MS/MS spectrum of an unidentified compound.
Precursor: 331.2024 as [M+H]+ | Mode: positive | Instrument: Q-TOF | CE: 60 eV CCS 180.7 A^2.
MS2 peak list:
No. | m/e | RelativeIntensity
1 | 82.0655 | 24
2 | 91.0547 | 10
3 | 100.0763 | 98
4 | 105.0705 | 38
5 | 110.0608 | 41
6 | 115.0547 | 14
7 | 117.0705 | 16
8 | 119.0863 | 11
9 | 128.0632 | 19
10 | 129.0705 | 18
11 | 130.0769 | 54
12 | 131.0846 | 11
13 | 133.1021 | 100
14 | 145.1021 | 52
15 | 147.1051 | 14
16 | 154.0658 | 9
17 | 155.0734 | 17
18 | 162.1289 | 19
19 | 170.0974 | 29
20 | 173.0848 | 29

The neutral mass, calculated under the [M+H]+ assumption, is 331.2024 - 1.0073 = 330.1951 Da.
10 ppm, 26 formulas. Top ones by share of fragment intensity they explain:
C12H26N8OS +0.3 ppm, 68%
C19H26N2O3 +2.4 ppm, 90%
C13H27N6O2P +5.5 ppm, 78%
C12H23FN8O2 +7.0 ppm, 78%
C14H24F2N6O -8.6 ppm, 78%
Assigned: C19H26N2O3; ppm error +2.4; rings + double bonds 8.
Fragment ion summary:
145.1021 C11H13+, loss of C8H14N2O3
133.1021 C10H13+, loss of C9H14N2O3
130.0769 C10H10+, loss of C9H17N2O3
110.0608 C6H8NO+, loss of C13H19NO2
100.0763 C5H10NO+, loss of C14H17NO2
Substructure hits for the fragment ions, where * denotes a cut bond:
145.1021 *CCc1c(C)cc(C)cc1C*
110.0608 *CCCN(C*)C(C)=O
Output: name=1-[3-(5,7-dimethyl-1,2,3,4-tetrahydroisoquinoline-2-carbonyl)-3-hydroxypiperidin-1-yl]ethan-1-one; formula=C19H26N2O3; smiles=CC(=O)N1CCCC(O)(C(=O)N2CCc3c(C)cc(C)cc3C2)C1
